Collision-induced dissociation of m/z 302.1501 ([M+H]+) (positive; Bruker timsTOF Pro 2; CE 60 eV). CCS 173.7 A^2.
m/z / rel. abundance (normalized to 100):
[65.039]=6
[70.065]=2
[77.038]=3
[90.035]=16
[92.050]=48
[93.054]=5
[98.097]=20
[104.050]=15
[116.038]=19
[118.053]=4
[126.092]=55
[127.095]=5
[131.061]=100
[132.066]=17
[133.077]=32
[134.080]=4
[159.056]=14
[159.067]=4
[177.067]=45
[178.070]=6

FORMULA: C16H19N3O3
SMILES: Cn1cnc2cc(C(=O)OCCN3CCCCC3=O)ccc21
